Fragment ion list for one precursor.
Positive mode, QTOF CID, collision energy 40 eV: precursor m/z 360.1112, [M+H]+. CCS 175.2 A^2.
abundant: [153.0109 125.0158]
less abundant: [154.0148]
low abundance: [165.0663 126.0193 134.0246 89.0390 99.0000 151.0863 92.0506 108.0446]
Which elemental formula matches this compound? C18H18ClN3O3
Functional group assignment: amide, benzene ring, pyrrolidine, aryl chloride
What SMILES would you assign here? CNC(=O)c1ncoc1C1C2CC1N(C(=O)c1cc(Cl)ccc1C)C2
Proper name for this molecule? 5-[2-(5-chloro-2-methylbenzoyl)-2-azabicyclo[2.1.1]hexan-5-yl]-N-methyl-1,3-oxazole-4-carboxamide
